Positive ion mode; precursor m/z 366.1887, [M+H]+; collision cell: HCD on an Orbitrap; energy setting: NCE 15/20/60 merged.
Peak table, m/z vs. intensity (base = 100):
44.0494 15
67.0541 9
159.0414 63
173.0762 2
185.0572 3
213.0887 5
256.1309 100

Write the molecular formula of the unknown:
C18H22F3N5
Which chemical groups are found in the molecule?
secondary amine, benzene ring, trifluoromethyl
SMILES:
CC(NC1CCCC1c1cccc(C(F)(F)F)c1)c1nnnn1C1CC1
